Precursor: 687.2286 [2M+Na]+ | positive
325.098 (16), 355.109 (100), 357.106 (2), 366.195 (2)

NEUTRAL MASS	332.1195
FORMULA	C17H20N2O3S
FRAGMENTS	355.109 C17H20N2NaO3S+; 325.098 C16H18N2NaO2S+
RDBE	9
GROUPS	amide; benzene ring; thiazole
SMILES	c1(CCNC(=O)c2ccc3c(c2)COCO3)nc(CC)c(C)s1
INSTRUMENT	Bruker timsTOF Pro 2
COLLISION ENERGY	40 eV
CCS	255.5
